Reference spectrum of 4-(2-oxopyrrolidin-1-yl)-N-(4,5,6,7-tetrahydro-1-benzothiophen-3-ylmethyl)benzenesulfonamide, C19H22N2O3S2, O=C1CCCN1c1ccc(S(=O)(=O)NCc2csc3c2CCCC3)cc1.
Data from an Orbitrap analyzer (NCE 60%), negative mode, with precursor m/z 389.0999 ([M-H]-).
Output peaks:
{63.9617, 332} O2S-; {64.9695, 489} HO2S-; {137.0419, 999} C8H9S-; {160.0753, 278} C10H10NO-; {175.0860, 208}; {186.0456, 699} C7H10N2O2S-; {239.0477, 308}
